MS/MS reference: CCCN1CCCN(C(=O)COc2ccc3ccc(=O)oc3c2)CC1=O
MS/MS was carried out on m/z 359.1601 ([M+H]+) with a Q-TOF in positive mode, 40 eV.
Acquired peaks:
peak_mz	302.1385	274.1079	175.0397	155.1188	147.0446	145.0292	141.1390	126.0921	113.0839	100.1126	99.0686	98.0971	86.0965	84.0809	72.0808	70.0653
relative abundance	16	19	78	51	19	34	25	50	43	23	37	100	54	20	16	35
ann	C17H20NO4+	C15H16NO4+	C10H7O3+	C8H15N2O+	C9H7O2+	C9H5O2+	C8H17N2+	C7H12NO+	C6H11NO+	C6H14N+	C5H9NO+	C6H12N+	C5H12N+	C5H10N+	C4H10N+	C4H8N+
CCS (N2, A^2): 178.2
